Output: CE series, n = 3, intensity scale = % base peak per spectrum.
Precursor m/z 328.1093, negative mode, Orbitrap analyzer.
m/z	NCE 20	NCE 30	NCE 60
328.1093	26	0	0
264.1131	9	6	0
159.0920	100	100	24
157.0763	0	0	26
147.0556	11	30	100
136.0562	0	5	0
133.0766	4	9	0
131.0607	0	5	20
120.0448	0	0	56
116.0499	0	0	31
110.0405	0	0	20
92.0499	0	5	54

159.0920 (C10H11N2-) is most intense at low collision energy but is overtaken by 147.0556 (C8H7N2O-) at high collision energy.
Adduct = [M-H]-
Fragments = 159.0920 C10H11N2-, 157.0763 C10H9N2-, 147.0556 C8H7N2O-, 131.0607 C8H7N2-, 116.0499 C8H6N-, 110.0405 C6H5FN-, 92.0499 C6H6N-
Formula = C17H16FN3O3
Smiles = c1cccc(F)c1N1CCN(C(=O)c2cccnc2C(=O)O)CC1
